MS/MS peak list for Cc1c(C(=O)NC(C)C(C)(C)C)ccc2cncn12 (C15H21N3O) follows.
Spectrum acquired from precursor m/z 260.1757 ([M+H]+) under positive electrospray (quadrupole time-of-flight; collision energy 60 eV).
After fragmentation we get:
tall (over 30%) | 77.039; 104.050; 131.061
medium (5 to 30%) | 78.034; 79.055; 81.045; 105.057; 106.065; 121.077; 132.045; 133.053; 159.056
short (up to 5%) | 80.050; 94.065; 102.034; 149.071
CCS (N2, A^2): 170.2
